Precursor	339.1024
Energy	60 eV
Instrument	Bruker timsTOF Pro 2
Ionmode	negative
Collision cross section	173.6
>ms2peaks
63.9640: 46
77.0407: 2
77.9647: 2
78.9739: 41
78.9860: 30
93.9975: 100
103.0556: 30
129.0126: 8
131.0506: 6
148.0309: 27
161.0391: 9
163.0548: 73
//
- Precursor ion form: [M-H]-
- What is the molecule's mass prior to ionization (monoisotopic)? 340.1093
- What's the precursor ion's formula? C15H19N2O5S-
- Fragment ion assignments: 163.0548 C5H11N2O2S-; 161.0391 C5H9N2O2S-; 148.0309 C4H8N2O2S-; 103.0556 C8H7-; 93.9975 CH4NO2S-; 78.9860 CH3O2S-; 78.9739 HNO2S-; 63.9640 O2S-
- Propose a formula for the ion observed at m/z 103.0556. C8H7-
- Which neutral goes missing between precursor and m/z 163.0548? C10H8O3
- MolecularFormula: C15H20N2O5S
- IHD? 7
- What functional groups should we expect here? carboxylic acid; amide; sulfonamide; benzene ring; pyrrolidine
- Top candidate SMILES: CS(=O)(=O)NC1CCN(C(=O)CCc2ccccc2C(=O)O)C1
